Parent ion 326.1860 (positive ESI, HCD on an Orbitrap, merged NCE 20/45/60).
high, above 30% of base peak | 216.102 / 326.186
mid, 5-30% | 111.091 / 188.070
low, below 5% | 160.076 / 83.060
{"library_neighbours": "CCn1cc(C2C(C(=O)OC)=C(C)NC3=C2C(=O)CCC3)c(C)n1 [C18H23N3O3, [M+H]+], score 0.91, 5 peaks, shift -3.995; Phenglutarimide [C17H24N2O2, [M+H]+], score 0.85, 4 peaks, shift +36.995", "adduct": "[M+H-H2O]+", "candidate_formulas": "C19H25N3O3 (-0.9 ppm), C16H29ClF3NO (+0.9 ppm), C11H27ClFN7O2 (-1.7 ppm), C13H26N7O2P (+2.1 ppm), C12H31ClN5O2P (-3.2 ppm); 19 CHNOPSFCl formulas within 5 ppm", "formula": "C19H25N3O3", "precursor_ion": "C19H24N3O2+", "groups": "ester; ketone; pyrazole", "smiles": "CCOC(=O)C1=C(C)NC2=C(C(=O)CCC2)C1c1cnn(CC)c1C", "name": "ethyl 4-(1-ethyl-5-methyl-1H-pyrazol-4-yl)-2-methyl-5-oxo-1,4,5,6,7,8-hexahydro-3-quinolinecarboxylate"}
